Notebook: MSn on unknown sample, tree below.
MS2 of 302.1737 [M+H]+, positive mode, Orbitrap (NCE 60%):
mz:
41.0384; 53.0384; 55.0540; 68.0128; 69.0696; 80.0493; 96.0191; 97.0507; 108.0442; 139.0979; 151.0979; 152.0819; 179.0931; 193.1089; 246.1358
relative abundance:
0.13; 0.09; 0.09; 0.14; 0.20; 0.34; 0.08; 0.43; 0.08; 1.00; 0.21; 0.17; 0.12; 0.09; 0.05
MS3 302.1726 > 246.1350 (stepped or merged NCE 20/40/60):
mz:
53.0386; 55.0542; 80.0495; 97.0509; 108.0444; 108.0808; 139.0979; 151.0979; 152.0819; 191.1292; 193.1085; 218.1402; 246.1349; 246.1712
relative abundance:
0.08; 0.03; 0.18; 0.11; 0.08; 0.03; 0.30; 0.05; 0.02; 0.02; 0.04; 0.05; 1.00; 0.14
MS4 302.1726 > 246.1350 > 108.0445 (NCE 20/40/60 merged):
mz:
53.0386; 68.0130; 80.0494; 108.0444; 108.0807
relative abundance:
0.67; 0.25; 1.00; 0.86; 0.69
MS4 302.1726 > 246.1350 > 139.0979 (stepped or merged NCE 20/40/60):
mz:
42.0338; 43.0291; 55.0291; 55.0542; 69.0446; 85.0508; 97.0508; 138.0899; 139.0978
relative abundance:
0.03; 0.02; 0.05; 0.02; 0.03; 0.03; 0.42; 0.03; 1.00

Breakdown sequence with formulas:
C14H20N7O+ -(C2H4N2)-> C12H16N5O+ -(C6H5NO)-> C6H11N4+
1. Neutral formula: C14H19N7O
2. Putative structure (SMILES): CC1CN(C(=O)c2cn(CC3CCC3)nn2)c2ncnn2C1
